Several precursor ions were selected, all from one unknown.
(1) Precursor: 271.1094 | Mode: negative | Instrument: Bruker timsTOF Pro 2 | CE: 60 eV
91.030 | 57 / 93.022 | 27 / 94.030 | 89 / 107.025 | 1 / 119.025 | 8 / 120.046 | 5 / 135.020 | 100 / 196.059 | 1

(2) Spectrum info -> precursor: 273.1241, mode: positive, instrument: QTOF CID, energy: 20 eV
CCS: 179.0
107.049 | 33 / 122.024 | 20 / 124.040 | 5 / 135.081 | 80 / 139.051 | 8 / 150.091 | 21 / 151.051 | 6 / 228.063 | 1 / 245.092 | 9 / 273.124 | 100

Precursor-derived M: 272.1167 from 271.1094 as [M-H]-; 272.1168 from 273.1241 as [M+H]+.
1. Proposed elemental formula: C15H16N2O3
2. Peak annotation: from the [M+H]+ precursor, 245.092 C13H13N2O3+; 150.091 C9H12NO+; 135.081 C9H11O+; 122.024 C6H4NO2+; 107.049 C7H7O+
3. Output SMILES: CCOc1ccc(CNC(=O)c2ccc(O)nc2)cc1
4. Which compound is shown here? N-[(4-ethoxyphenyl)methyl]-6-hydroxypyridine-3-carboxamide
